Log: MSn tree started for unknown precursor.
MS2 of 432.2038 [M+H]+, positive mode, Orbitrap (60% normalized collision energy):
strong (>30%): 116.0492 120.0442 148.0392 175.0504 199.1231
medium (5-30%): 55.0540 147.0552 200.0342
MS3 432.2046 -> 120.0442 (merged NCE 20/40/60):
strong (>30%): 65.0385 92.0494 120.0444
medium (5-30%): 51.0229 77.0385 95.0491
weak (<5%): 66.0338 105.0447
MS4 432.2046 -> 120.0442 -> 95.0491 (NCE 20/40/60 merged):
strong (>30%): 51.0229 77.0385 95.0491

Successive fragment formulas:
C24H26N5O3+ -(C17H20N4O2)-> C7H6NO+
Empirical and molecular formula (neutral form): C24H25N5O3
Canonical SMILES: N#Cc1ccc(CN2CCC(NC(=O)CC3NC(=O)c4ccccc4NC3=O)CC2)cc1
